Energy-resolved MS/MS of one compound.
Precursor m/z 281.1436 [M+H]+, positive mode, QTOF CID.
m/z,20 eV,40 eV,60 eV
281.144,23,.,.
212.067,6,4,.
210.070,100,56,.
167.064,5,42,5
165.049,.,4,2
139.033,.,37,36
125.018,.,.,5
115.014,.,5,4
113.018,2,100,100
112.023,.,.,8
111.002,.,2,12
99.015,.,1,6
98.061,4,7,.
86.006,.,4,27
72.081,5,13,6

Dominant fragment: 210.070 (C9H12N3OS+) at low energy, 113.018 (C4H5N2S+) at high energy.
Interpreted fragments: 210.070 C9H12N3OS+, 167.064 C8H11N2S+, 139.033 C6H7N2S+, 113.018 C4H5N2S+, 111.002 C4H3N2S+, 86.006 C3H4NS+, 72.081 C4H10N+
Empirical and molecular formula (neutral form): C13H20N4OS
2D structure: C1CN(c2nccs2)CCC1NC(=O)N(C)C1CC1
Name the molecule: 3-cyclopropyl-3-methyl-1-[1-(1,3-thiazol-2-yl)piperidin-4-yl]urea
